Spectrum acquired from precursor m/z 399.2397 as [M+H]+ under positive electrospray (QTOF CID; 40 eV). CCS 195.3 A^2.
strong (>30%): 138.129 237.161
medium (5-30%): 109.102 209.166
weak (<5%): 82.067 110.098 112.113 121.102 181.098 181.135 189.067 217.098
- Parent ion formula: C22H31N4O3+
- Looking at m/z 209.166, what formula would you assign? C12H21N2O+
- Neutral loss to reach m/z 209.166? C10H10N2O2
- Chemical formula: C22H30N4O3
- Tentative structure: CCOc1ccc(-c2noc(CCC(=O)N3CCC4(CCNCC4)CC3)n2)cc1
